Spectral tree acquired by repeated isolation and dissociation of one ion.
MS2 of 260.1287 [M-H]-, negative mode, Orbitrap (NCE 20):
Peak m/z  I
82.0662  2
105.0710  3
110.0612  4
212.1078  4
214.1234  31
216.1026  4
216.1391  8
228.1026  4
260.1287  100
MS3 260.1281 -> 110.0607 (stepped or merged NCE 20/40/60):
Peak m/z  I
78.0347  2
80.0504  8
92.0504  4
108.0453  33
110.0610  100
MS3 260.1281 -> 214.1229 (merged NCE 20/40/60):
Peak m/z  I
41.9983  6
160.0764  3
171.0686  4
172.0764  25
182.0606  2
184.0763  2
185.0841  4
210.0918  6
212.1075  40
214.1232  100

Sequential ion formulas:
C15H18NO3- -(C9H10O2)-> C6H8NO-
C15H18NO3- -(CH2O2)-> C14H16NO-
{"formula": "C15H19NO3", "smiles": "C1CCCC(C(=O)O)N1C(=O)c1cc(C)cc(C)c1", "name": "1-(3,5-DIMETHYLBENZOYL)PIPERIDINE-2-CARBOXYLIC ACID"}
